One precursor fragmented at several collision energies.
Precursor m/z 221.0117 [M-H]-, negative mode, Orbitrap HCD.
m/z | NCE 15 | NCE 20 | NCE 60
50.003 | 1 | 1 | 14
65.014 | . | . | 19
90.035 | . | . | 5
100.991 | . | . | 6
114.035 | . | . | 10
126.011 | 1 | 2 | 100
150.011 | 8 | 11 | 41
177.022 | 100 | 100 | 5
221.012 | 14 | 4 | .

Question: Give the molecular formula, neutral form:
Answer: C10H7ClN2O2
Question: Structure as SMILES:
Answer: c1ccc(Cl)cc1-n1cc(C(=O)O)cn1
